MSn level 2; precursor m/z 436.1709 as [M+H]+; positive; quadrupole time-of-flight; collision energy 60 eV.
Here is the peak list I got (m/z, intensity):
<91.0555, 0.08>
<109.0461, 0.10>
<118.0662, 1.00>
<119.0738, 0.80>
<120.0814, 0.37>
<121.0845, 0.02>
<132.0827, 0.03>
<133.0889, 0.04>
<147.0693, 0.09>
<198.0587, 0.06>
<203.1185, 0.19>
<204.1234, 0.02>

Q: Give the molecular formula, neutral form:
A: C21H26FN3O4S
Q: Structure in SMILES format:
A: CCN(CC(=O)NCc1ccc(F)cc1)C(=O)CN(c1ccccc1C)S(C)(=O)=O
